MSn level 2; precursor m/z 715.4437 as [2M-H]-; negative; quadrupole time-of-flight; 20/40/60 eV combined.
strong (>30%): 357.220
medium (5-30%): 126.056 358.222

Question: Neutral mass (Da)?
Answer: 358.2256
Question: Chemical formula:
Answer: C21H30N2O3
Question: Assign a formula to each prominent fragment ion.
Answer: 357.220 C21H29N2O3-, 126.056 C6H8NO2-
Question: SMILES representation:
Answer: Cc1ccc(CCC2CCN(C(=O)CN3CCC(C(=O)O)C3)CC2)cc1
Question: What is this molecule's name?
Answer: 1-(2-{4-[2-(4-methylphenyl)ethyl]piperidin-1-yl}-2-oxoethyl)pyrrolidine-3-carboxylic acid
